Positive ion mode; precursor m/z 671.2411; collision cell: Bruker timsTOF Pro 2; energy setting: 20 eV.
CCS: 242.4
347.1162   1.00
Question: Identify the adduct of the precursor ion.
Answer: [2M+Na]+
Question: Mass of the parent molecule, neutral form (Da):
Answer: 324.1256
Question: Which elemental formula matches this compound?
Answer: C14H20N4O3S
